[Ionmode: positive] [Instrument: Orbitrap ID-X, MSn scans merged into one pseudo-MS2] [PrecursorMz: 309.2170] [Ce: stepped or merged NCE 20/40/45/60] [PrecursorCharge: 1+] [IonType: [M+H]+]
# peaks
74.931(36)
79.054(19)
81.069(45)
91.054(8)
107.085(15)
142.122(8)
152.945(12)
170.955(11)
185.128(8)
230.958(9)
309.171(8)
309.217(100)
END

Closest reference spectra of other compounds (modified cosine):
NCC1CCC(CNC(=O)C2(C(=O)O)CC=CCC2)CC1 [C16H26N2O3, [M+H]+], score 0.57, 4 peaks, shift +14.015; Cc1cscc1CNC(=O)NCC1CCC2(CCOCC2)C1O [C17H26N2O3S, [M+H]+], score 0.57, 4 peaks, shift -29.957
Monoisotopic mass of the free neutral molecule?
308.2100
Formula:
C17H28N2O3
Major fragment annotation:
185.128 C9H17N2O2+, 142.122 C8H16NO+, 107.085 C8H11+, 91.054 C7H7+, 81.069 C6H9+, 79.054 C6H7+
Sum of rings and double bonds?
5
Structure, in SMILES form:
O=C(NC1CC2(CCOCC2)C1)NC1CC2(CCOCC2)C1
